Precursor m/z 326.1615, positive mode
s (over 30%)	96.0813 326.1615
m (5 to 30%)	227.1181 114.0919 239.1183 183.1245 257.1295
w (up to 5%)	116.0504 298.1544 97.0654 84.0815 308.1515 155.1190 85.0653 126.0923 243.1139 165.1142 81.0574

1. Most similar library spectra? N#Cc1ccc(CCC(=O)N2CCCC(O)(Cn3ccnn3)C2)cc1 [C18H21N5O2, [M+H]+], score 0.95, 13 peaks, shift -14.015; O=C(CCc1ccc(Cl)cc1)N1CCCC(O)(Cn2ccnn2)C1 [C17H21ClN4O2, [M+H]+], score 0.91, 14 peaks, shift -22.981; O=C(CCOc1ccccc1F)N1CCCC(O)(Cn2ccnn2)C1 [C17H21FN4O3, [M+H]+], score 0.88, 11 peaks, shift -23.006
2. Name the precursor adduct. [M+H]+
3. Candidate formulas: C17H19N5O2 (+1.1 ppm), C14H23ClF3N3 (+3.0 ppm), C12H25FN3O4P (-7.5 ppm); 30 CHNOPSFCl formulas within 10 ppm
4. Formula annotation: C17H19N5O2
5. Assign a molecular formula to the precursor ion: C17H20N5O2+
6. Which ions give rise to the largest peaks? 227.1181 C14H15N2O+; 114.0919 C6H12NO+; 96.0813 C6H10N+
7. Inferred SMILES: N#Cc1ccc(CC(=O)N2CCCC(O)(Cn3ccnn3)C2)cc1
8. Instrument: Bruker timsTOF Pro 2
9. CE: 20 eV
10. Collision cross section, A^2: 177.3
